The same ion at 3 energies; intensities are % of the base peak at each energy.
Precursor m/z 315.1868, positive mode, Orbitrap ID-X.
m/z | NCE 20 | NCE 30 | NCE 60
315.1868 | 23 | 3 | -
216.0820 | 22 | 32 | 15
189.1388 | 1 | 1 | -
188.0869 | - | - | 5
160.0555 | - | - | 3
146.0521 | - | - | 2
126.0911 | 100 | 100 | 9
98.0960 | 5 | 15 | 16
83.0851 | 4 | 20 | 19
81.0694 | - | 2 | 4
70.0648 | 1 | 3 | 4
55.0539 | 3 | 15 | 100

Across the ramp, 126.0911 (C7H12NO+) is the base peak at the low end and 55.0539 (C4H7+) at the high end.
adduct: [M+H]+
fragments: 216.0820 C13H11FNO+; 126.0911 C7H12NO+; 98.0960 C6H12N+; 83.0851 C6H11+; 55.0539 C4H7+
formula: C19H23FN2O
smiles: c1cc(F)ccc1-c1cc(C(=O)N2CCCCCC2)n(CC)c1
name: 1-[1-ETHYL-4-(4-FLUOROPHENYL)-1H-PYRROLE-2-CARBONYL]AZEPANE
